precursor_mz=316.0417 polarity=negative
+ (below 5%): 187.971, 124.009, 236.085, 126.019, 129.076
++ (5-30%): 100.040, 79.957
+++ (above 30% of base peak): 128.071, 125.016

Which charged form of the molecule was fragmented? [M-H]-
What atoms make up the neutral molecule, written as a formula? C13H16ClNO4S
rdbe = 6
What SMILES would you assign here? O=C(O)CN(C1CCC1)S(=O)(=O)Cc1ccccc1Cl
Which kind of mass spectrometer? Bruker timsTOF Pro 2
Collision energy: 40 eV
Collision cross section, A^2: 243.5
